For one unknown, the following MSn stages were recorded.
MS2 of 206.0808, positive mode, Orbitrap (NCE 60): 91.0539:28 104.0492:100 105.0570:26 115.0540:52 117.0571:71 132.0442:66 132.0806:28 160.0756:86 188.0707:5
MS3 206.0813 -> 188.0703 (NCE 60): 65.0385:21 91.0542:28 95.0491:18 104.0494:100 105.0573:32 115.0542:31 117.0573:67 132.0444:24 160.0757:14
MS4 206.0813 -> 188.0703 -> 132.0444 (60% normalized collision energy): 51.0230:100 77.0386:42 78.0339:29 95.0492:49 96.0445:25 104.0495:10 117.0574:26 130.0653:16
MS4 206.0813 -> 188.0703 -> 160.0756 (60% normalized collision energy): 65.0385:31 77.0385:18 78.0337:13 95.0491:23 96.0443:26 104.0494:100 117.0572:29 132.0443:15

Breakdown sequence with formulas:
C11H12NO3+ -(H2O)-> C11H10NO2+ -(C3H4O)-> C8H6NO+
C11H12NO3+ -(H2O)-> C11H10NO2+ -(CO)-> C10H10NO+
Adduct: [M+H]+
Formula: C11H11NO3
Smiles: O=C(O)c1cccc(N2CCCC2=O)c1
